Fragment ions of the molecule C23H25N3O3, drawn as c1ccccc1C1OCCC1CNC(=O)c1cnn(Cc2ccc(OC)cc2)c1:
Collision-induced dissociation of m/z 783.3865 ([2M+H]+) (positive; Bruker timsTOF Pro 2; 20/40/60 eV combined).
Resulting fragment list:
Intense, above 30% of base peak: 121.0655 [C8H9O+], 215.0815 [C12H11N2O2+]
Moderate, 5-30%: 244.1086 [C13H14N3O2+]
Faint, below 5%: 115.0564, 232.1094 [C12H14N3O2+]
Collision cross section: 272.6
